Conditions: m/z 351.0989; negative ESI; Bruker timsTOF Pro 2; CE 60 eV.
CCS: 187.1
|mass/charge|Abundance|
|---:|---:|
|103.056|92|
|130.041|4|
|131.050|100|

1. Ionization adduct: [M-H]-
2. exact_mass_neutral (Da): 352.1059
3. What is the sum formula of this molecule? C19H16N2O5
4. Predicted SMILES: Cc1c(C(=O)OCC(=O)Nc2ccccc2C(N)=O)oc2ccccc12
